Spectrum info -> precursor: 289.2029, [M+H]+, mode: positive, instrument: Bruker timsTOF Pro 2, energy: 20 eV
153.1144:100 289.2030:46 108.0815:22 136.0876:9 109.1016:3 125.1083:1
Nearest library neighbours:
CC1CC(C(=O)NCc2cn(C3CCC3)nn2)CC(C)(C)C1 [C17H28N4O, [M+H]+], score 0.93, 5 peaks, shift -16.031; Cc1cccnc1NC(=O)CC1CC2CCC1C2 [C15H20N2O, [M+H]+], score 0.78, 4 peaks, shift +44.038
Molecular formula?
C16H24N4O
Label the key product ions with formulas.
153.1144 C7H13N4+; 136.0876 C7H10N3+; 109.1016 C8H13+; 108.0815 C7H10N+
What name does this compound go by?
2-{bicyclo[2.2.1]heptan-2-yl}-N-[(1-cyclobutyl-1H-1,2,3-triazol-4-yl)methyl]acetamide
Elucidated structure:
O=C(CC1CC2CCC1C2)NCc1cn(C2CCC2)nn1
